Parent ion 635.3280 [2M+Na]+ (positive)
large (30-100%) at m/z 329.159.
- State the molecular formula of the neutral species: C15H22N4O3
- Instrument: Bruker timsTOF Pro 2
- CE: 40 eV
- Collision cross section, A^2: 272.3
